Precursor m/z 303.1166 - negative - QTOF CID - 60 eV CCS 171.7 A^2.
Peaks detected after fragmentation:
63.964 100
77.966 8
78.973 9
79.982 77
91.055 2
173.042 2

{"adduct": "[M-H]-", "neutral_mass": "304.1245", "fragments": "79.982 H2NO2S-, 78.973 HNO2S-, 77.966 NO2S-, 63.964 O2S-", "formula": "C16H20N2O2S", "rdbe": "8", "smiles": "O=S(=O)(NC1CCCc2ccccc21)C1CCC(C#N)C1", "name": "3-cyano-N-(1,2,3,4-tetrahydronaphthalen-1-yl)cyclopentane-1-sulfonamide"}
